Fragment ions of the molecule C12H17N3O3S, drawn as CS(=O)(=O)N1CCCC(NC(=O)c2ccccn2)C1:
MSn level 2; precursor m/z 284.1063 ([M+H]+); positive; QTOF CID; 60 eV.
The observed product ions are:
105.0451 97 C6H5N2+
84.0809 999 C5H10N+
83.0726 90 C5H9N+
82.0652 135 C5H8N+
78.9849 38 CH3O2S+
78.0339 745 C5H4N+
68.0495 74 C4H6N+
67.0540 22 C5H7+
CCS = 158.9
